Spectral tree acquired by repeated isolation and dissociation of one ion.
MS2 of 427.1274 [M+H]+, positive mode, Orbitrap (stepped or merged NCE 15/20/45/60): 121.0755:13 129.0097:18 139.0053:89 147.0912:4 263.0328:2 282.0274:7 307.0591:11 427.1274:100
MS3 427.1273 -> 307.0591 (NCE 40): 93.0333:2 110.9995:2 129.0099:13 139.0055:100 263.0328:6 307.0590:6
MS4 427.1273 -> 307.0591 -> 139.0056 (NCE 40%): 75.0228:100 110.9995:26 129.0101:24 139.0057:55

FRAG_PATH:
C20H20ClN6O3+ -(C7H8N2)-> C13H12ClN4O3+
- Formula: C20H19ClN6O3
- What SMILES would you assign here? C1CN(C(=O)c2nn(-c3ccc(Cl)cc3)c(=O)n(C)c2=O)CCN1c1ccccn1
